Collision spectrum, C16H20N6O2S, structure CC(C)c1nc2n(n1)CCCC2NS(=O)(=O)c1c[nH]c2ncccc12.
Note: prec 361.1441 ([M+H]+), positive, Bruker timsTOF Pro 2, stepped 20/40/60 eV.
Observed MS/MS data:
Large [above 30% of base peak]: 164.1191,361.1452. Medium [5-30%]: 117.0455,133.0406,181.0075,181.1457. Small [below 5%]: 97.0768,122.0721.
